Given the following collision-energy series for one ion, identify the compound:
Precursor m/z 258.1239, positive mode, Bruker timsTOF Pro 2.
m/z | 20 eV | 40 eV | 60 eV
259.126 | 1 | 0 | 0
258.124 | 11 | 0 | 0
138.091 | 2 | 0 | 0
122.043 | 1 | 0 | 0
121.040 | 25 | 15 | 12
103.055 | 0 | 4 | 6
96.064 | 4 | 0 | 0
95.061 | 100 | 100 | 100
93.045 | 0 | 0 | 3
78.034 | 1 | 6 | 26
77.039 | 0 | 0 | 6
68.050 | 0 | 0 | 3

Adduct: [M+H]+
Fragments: 121.040 C6H5N2O+; 95.061 C5H7N2+; 78.034 C5H4N+
Formula: C14H15N3O2
Smiles: O=C(Nc1ccncc1)NC(CO)c1ccccc1
